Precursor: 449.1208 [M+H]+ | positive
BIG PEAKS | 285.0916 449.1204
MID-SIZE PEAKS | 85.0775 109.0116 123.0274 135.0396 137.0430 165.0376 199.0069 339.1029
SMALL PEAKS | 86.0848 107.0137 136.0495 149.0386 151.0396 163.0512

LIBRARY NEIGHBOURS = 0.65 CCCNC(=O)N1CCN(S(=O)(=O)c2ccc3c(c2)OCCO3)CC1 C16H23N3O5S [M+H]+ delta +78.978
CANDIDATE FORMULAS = C21H24N2O5S2 (+1.9 ppm), C15H25N6O4PS2 (+4.2 ppm), C17H26ClN4O4PS (+7.7 ppm), C19H21F4N2O4P (-8.9 ppm); 323 CHNOPSFCl formulas within 10 ppm
FORMULA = C21H24N2O5S2
FRAGMENTS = 199.0069 C8H7O4S+, 165.0376 C9H9OS+, 137.0430 C8H9S+, 123.0274 C7H7S+, 109.0116 C6H5S+, 107.0137 C6H3O2+, 85.0775 C4H9N2+
SMILES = O=C(CCSc1ccccc1)N1CCN(S(=O)(=O)c2ccc3c(c2)OCCO3)CC1
INSTRUMENT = Bruker timsTOF Pro 2
COLLISION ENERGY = 20/40/60 eV combined
CCS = 204.9
